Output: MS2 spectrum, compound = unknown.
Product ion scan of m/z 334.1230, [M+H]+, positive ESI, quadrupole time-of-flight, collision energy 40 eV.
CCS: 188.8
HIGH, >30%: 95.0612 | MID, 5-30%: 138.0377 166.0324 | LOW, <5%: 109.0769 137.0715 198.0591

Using [M+H]+, the arithmetic 334.1230 - 1.0073 gives 333.1157 Da for M.
Of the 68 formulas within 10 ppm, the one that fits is C16H19N3O3S (+3.0 ppm, RDBE 9).
Reading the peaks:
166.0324 C8H8NOS+, loss of C8H12N2O2
138.0377 C7H8NS+, loss of C9H12N2O3
137.0715 C7H9N2O+, loss of C9H11NO2S
95.0612 C5H7N2+, loss of C11H13NO3S
Fragment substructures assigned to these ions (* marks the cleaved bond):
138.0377 *Nc1scc(C2CC2)c1*
137.0715 *C(=O)CCc1cnn(C)c1
95.0612 *Cc1cnn(C)c1
Our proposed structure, COC(=O)c1c(C2CC2)csc1NC(=O)CCc1cnn(C)c1, matches the formula C16H19N3O3S.
